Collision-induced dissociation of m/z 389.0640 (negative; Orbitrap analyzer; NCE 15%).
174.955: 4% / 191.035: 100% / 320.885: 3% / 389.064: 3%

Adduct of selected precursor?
[M+Cl]-
Give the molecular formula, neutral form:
C16H18O9
Any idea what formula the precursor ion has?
C16H18ClO9-
Which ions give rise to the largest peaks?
191.035 C10H7O4-
Q: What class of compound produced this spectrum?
Coumarin glycosides
Natural-product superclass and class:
Shikimates and Phenylpropanoids / Coumarins
Structure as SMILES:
C1(O)C(CO)OC(Oc2cc3oc(=O)ccc3cc2OC)C(O)C1O
What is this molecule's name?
Scopolin
Reported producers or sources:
Murraya paniculata, Artemisia iwayomogi, Artemisia gmelinii, Salsola laricifolia and others
